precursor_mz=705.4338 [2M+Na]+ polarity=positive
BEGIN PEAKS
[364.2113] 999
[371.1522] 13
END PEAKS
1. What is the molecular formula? C19H27N5O
2. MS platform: Bruker timsTOF Pro 2
3. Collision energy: 20 eV
4. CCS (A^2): 262.7
